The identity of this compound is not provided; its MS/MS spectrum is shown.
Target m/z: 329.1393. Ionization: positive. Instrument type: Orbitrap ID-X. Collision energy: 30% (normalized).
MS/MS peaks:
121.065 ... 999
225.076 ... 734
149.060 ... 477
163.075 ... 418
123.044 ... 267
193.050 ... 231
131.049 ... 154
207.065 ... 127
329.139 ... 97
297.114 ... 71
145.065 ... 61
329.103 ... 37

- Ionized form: [M+H-H2O]+
- Based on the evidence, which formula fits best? C19H22O6
- Proposed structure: O=C(CCc1ccc(O)c(O)c1)CCC(O)Cc1ccc(O)c(O)c1
